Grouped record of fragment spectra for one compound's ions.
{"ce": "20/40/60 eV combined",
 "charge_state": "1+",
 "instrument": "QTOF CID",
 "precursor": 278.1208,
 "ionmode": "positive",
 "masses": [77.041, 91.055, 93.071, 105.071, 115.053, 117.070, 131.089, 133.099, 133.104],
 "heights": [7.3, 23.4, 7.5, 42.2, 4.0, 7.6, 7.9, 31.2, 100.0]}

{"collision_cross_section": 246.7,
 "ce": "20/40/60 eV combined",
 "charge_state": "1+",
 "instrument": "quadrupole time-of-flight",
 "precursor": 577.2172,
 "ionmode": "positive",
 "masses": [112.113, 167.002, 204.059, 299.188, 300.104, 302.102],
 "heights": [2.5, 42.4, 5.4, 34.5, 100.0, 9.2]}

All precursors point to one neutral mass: 277.1135 from 278.1208 as [M+H]+; 277.1140 from 577.2172 as [2M+Na]+.
Q: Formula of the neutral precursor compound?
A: C15H19NO2S
Q: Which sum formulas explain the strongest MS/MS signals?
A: from the [M+H]+ precursor, 133.099 C10H13+; 117.070 C9H9+; 105.071 C8H9+; 93.071 C7H9+; 91.055 C7H7+
Q: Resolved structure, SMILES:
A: Cc1cc(CS(=O)Cc2ccc(C(C)C)cc2)no1
